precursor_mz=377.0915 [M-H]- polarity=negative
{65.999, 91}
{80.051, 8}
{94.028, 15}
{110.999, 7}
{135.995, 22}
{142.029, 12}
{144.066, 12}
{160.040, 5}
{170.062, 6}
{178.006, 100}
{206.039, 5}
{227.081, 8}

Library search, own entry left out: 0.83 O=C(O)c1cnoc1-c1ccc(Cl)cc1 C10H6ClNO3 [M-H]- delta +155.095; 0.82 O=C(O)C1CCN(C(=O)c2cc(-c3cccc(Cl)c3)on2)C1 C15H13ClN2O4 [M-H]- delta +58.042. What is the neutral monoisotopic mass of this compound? 378.0982. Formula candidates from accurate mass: C18H19ClN2O5 (+1.4 ppm), C20H10N8O (+2.7 ppm), C15H18F3N2O4P (+8.3 ppm); 151 CHNOPSFCl formulas within 10 ppm. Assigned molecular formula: C18H19ClN2O5. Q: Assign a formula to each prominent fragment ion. 178.006 C9H5ClNO-, 94.028 C5H4NO-, 65.999 C3NO-. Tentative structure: O=C(O)CC1CN(C(=O)CCc2ncc(-c3ccccc3Cl)o2)CCO1. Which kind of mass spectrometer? Bruker timsTOF Pro 2. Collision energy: 60 eV. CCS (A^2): 186.0.
